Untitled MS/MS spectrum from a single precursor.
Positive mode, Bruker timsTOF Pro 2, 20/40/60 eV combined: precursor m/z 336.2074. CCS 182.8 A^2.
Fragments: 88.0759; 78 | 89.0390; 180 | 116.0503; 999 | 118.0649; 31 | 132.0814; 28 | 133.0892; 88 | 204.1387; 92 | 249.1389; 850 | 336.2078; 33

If [M+H]+ is correct, the neutral compound is 336.2074 - 1.0073 = 335.2001 Da.
Within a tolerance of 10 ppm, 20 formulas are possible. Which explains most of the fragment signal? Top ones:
C21H25N3O +1.1 ppm, 100%
C19H30NO2P -3.9 ppm, 100%
C20H30ClNO -4.4 ppm, 100%
C14H22FN9 +5.7 ppm, 97%
Parsimony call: C21H25N3O (+1.1 ppm, RDBE 11) beats C19H30NO2P, which covers the fragments equally but needs more heteroatom kinds.
Main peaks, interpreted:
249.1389 C17H17N2+, loss of morpholine (C4H9NO)
204.1387 C13H18NO+, loss of C8H8N2
133.0892 C9H11N+, loss of C12H15N2O
118.0649 C8H8N+, loss of C13H18N2O
116.0503 C8H6N+, loss of C13H20N2O
89.0390 C7H5+, loss of C14H21N3O
88.0759 C4H10NO+, loss of C17H16N2
Annotation: Cc1cccc(C(CNCc2cccc(C#N)c2)N2CCOCC2)c1, C21H25N3O
